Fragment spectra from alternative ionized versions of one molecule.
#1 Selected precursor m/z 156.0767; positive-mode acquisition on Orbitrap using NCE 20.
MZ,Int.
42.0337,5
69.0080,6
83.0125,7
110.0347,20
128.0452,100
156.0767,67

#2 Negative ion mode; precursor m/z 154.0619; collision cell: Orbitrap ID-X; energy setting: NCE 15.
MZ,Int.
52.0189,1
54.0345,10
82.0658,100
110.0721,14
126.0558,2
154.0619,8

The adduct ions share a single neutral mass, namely 155.0694 from 156.0767 as [M+H]+, 155.0692 from 154.0619 as [M-H]-.
{"formula": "C6H9N3O2", "fragments": "from the [M-H]- precursor, 110.0721 C5H8N3-", "smiles": "CCn1nnc(C)c1C(=O)O", "name": "1-ethyl-4-methyl-1H-1,2,3-triazole-5-carboxylic acid"}
